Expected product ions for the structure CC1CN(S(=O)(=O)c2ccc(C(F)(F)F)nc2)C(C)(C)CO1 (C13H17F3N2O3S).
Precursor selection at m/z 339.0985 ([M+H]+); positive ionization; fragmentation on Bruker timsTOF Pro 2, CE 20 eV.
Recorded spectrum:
m/z (Th);Intensity;annotation
339.0991;100;C13H18F3N2O3S+
128.1077;72;C7H14NO+
267.0409;22;C9H10F3N2O2S+
211.9990;14;C6H5F3NO2S+
126.0921;11;C7H12NO+
146.0217;3;C6H3F3N+
209.9836;2;C6H3F3NO2S+
